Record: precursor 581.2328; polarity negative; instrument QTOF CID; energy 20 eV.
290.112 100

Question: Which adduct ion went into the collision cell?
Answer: [2M-H]-
Question: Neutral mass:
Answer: 291.1195
Question: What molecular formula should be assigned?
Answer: C12H16F3N3O2
Question: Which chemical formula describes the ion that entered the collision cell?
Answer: C24H31F6N6O4-
Question: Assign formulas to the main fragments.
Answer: 290.112 C12H15F3N3O2-
